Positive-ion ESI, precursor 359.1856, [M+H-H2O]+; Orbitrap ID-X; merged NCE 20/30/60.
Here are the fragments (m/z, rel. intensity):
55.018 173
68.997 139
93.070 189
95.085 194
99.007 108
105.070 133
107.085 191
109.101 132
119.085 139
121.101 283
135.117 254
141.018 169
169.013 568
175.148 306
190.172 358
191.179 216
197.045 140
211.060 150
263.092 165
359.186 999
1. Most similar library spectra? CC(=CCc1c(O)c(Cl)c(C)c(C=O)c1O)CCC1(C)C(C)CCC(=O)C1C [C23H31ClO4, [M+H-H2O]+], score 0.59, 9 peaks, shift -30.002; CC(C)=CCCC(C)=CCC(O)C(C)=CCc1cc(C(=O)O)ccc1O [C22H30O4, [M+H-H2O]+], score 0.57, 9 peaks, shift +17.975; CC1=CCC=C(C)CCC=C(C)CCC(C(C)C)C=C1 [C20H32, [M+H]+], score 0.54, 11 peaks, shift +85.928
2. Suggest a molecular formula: C21H28O6
3. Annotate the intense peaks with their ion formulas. 190.172 C14H22+, 175.148 C13H19+, 169.013 C7H5O5+
4. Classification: Naphthopyrans
5. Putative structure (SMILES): CC12CCC3C(C)(C)C(O)CCC3(C)C1Cc1c(oc(C(=O)O)cc1=O)O2
